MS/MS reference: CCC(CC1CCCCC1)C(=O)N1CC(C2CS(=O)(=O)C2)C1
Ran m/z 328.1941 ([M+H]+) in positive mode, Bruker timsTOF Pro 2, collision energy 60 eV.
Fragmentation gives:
95.0863 ... 1.000 C7H11+; 81.0707 ... 0.698 C6H9+; 79.0553 ... 0.508 C6H7+; 93.0708 ... 0.420 C7H9+; 83.0867 ... 0.285 C6H11+; 96.0809 ... 0.208 C6H10N+; 91.0545 ... 0.189 C7H7+; 82.0659 ... 0.189 C5H8N+; 77.0387 ... 0.177 C6H5+; 152.1087 ... 0.152; 148.1134 ... 0.119 C10H14N+
Ion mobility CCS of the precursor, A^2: 182.5
